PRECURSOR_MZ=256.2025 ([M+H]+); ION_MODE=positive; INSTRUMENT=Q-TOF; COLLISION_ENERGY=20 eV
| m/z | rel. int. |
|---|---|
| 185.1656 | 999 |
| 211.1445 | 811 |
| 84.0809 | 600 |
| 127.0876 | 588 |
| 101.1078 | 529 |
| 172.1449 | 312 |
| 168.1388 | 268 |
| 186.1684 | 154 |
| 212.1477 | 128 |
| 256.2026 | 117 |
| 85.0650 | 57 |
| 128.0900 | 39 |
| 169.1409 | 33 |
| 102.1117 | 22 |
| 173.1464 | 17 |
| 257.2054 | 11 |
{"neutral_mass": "255.1947", "candidate_formulas": "C13H25N3O2 (+2.1 ppm)", "formula": "C13H25N3O2", "fragments": "211.1445 C11H19N2O2+, 185.1656 C10H21N2O+, 172.1449 C8H18N3O+, 168.1388 C10H18NO+, 127.0876 C6H11N2O+, 101.1078 C5H13N2+, 85.0650 C5H9O+, 84.0809 C5H10N+", "rdbe": "3", "smiles": "CCNC(=O)NC1CCN(C(=O)CC(C)C)CC1", "name": "3-ethyl-1-[1-(3-methylbutanoyl)piperidin-4-yl]urea"}
